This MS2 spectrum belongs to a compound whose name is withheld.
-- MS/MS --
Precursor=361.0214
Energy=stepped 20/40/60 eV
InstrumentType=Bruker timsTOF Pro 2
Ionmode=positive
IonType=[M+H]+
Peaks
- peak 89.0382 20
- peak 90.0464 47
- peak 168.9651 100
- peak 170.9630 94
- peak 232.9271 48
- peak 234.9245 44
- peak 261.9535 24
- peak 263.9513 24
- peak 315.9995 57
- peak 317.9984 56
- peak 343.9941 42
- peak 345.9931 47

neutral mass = 360.0143
precursor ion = C13H18BrN2O3S+
fragments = 343.9941 C13H15BrNO3S+; 315.9995 C12H15BrNO2S+; 232.9271 C7H6BrO2S+; 168.9651 C7H6Br+; 90.0464 C7H6+
neutral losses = H3N (ammonia) to 343.9941, CH3NO (formamide (or NH3 + CO)) to 315.9995
formula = C13H17BrN2O3S
rdbe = 6
groups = amide, sulfonamide, benzene ring, piperidine, aryl bromide
smiles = Cc1cc(S(=O)(=O)N2CCC(C(N)=O)CC2)ccc1Br
